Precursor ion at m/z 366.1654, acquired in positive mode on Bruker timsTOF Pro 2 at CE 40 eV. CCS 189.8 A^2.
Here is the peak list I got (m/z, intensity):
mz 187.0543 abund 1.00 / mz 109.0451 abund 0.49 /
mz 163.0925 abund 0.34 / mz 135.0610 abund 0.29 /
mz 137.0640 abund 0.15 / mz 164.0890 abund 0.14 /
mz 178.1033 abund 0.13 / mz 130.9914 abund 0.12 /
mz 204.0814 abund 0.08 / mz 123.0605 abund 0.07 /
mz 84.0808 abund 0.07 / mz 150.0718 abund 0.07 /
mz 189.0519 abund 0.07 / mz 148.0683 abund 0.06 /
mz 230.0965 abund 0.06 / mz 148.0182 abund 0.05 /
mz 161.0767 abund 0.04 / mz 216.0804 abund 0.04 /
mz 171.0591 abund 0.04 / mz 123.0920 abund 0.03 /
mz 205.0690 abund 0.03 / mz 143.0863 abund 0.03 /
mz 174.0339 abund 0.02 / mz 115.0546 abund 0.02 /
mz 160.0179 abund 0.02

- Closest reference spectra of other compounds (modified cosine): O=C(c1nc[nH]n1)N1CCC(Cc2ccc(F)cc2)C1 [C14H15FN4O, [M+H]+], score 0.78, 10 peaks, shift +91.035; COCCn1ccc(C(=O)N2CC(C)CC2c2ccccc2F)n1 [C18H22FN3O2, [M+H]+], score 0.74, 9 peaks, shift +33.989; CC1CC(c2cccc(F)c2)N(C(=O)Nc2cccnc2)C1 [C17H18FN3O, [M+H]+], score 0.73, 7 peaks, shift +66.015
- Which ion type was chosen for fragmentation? [M+H]+
- MolecularFormula: C18H24FN3O2S
- Give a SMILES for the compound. CC(C)Cn1cnc(S(=O)(=O)N2CC(c3ccc(F)cc3)CC2C)c1
